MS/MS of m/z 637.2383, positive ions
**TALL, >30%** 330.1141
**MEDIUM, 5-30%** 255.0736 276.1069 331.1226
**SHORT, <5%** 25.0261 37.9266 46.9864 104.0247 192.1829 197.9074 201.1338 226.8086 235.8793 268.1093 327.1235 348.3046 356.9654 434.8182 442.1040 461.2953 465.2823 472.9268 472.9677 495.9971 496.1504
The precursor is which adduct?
[2M+Na]+
Provide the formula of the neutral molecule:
C16H21NO3S
Precursor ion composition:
C32H42N2NaO6S2+
Label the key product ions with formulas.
330.1141 C16H21NNaO3S+
SMILES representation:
CCN(CC(OC)OC)C(=O)Cc1csc2ccccc12
Compound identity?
2-(1-benzothiophen-3-yl)-N-(2,2-dimethoxyethyl)-N-ethylacetamide
Instrument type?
Bruker timsTOF Pro 2
CE:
60 eV
Collision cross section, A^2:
235.2
